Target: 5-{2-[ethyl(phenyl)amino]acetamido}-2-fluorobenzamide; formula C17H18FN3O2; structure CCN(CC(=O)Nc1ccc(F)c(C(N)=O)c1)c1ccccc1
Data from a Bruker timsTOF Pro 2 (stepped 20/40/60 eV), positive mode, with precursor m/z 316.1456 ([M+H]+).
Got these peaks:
major, over 30% at m/z 106.066 [C7H8N+],134.097.
moderate, 5 to 30% at m/z 77.039 [C6H5+],316.146 [C17H19FN3O2+].
minor, up to 5% at m/z 79.054 [C6H7+].
